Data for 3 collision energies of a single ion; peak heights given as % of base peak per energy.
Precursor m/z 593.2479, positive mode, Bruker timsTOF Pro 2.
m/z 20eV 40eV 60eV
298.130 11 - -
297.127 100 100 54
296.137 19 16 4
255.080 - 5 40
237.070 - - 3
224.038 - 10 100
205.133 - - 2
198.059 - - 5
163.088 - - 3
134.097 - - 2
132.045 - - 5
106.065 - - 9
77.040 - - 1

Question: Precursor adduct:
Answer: [2M+H]+
Question: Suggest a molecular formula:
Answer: C14H20N2O3S
Question: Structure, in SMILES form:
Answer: C1CCS(=O)(=O)N1c1ccc(C(=O)N(C)C(C)C)cc1
